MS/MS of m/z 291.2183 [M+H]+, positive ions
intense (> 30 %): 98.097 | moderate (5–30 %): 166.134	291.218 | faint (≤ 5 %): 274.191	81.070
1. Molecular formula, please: C16H26N4O
2. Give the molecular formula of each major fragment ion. 274.191 C16H24N3O+, 166.134 C9H16N3+, 98.097 C6H12N+
3. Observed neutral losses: H3N (ammonia) to 274.191
4. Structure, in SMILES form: C1CCC(N)(C(=O)N2CCC(c3ccnn3C)CC2)CC1
5. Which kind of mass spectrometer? Bruker timsTOF Pro 2
6. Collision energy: 20 eV
7. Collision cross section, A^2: 175.8
